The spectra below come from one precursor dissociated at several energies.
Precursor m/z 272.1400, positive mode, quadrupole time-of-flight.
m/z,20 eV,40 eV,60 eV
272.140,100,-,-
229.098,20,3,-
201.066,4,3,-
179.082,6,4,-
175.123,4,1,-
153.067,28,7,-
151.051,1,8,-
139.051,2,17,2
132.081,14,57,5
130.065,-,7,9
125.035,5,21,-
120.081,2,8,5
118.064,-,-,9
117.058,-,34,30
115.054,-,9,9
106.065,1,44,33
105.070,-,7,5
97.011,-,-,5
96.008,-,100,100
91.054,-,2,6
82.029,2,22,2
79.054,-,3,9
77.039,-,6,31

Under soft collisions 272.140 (C15H18N3O2+) leads; under hard collisions 96.008 (C4H2NO2+) leads.
Question: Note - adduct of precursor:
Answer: [M+H]+
Question: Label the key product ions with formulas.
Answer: 229.098 C13H13N2O2+, 153.067 C7H9N2O2+, 139.051 C6H7N2O2+, 132.081 C9H10N+, 125.035 C5H5N2O2+, 117.058 C8H7N+, 106.065 C7H8N+, 96.008 C4H2NO2+
Question: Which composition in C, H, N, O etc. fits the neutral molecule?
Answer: C15H17N3O2
Question: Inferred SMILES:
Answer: O=C(c1ccon1)N1CCCN(c2ccccc2)CC1
